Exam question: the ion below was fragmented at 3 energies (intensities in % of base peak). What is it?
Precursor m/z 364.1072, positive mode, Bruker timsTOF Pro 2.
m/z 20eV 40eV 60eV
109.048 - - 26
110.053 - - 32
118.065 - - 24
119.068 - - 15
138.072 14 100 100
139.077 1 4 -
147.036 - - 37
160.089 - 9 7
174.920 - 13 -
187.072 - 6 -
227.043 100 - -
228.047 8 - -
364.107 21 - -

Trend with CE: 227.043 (C10H8N2NaO3+) dominant early, 138.072 (C8H9FN+) dominant late.
Question: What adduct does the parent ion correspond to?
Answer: [M+Na]+
Question: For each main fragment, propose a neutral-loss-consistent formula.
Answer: 227.043 C10H8N2NaO3+; 138.072 C8H9FN+; 118.065 C8H8N+; 110.053 C7H7F+
Question: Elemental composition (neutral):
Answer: C18H16FN3O3
Question: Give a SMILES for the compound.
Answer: Cc1cc(NCc2noc(C3COc4ccccc4O3)n2)ccc1F
